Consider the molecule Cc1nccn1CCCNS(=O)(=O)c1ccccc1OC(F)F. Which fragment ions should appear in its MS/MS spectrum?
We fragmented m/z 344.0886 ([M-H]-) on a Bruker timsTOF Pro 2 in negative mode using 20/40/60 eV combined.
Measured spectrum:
high, >30%: [294.0921 [C13H16N3O3S-]]
mid, 5-30%: [93.0349 [C6H5O-], 108.0220, 344.0894 [C14H16F2N3O3S-], 81.0462 [C4H5N2-], 172.0072 [C6H6NO3S-], 156.9956 [C6H5O3S-], 153.9963 [C6H4NO2S-]]
low, <5%: [212.0396 [C9H10NO3S-], 92.0269]
